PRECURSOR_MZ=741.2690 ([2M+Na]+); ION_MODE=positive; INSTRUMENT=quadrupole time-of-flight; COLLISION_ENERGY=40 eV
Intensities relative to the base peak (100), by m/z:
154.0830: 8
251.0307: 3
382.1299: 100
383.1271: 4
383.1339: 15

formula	C17H18FN5O3
